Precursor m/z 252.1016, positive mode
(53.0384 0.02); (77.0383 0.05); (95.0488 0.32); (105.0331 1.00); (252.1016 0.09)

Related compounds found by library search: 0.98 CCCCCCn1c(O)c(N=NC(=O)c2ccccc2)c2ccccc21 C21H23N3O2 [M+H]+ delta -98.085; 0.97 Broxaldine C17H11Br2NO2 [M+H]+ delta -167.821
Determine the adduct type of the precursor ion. [M+H]+
Candidate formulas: C16H13NO2 (-1.2 ppm), C7H15FN5O2P (-1.7 ppm), C8H15ClFN5O (-2.4 ppm), C9H13N7S (-3.9 ppm), C9H10FN7O (+4.9 ppm); 11 CHNOPSFCl formulas within 5 ppm
From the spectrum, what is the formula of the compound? C16H13NO2
Which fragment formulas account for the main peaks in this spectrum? 105.0331 C7H5O+, 77.0383 C6H5+
Which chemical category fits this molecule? Benzoylindoles
Assigned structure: COc1ccc2[nH]c(C(=O)c3ccccc3)cc2c1
Instrument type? Orbitrap ID-X
Which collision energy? NCE 20/30/60 merged
